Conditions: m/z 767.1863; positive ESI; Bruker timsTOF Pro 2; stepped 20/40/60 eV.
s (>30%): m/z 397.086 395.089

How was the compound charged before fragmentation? [2M+Na]+. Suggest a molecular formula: C18H17ClN4O3. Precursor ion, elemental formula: C36H34Cl2N8NaO6+.
